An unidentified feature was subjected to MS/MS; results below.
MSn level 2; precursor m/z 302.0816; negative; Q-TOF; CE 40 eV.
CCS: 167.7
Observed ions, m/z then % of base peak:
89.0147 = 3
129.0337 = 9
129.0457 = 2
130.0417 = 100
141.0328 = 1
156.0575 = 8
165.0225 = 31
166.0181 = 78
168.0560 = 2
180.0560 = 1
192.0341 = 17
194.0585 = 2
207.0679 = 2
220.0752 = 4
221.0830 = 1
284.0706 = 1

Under [M-H]-, neutral M equals 302.0816 + 1.0073 = 303.0889 Da.
How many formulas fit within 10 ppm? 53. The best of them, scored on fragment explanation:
C14H14ClN5O +0.6 ppm, 100%
C9H11F2N7O3 -0.9 ppm, 100%
C13H14N5O2P +1.2 ppm, 100%
C12H10FN7O2 +2.9 ppm, 100%
C15H9N7O +6.7 ppm, 100%
Coverage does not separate C14H14ClN5O from C15H9N7O; the formula is C14H14ClN5O (+0.6 ppm, RDBE 10).
Reading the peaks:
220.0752 C13H8N4-, loss of CH5ClNO
192.0341 C9H7ClN3-, loss of C5H6N2O
166.0181 C7H5ClN3-, loss of C7H8N2O
165.0225 C8H6ClN2-, loss of C6H7N3O
156.0575 C9H6N3-, loss of C5H7ClN2O
130.0417 C7H4N3-, loss of C7H9ClN2O
89.0147 C5HN2-, loss of C9H12ClN3O
Annotation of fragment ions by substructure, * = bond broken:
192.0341 *CC(*)Nc1nc(C)c(C#N)cc1Cl
166.0181 *Nc1nc(C)c(C#N)cc1Cl
130.0417 *Nc1nc(C)c(C#N)cc1*
Annotation: C1(n2cccn2)C(O)CC1Nc1nc(C)c(C#N)cc1Cl, C14H14ClN5O
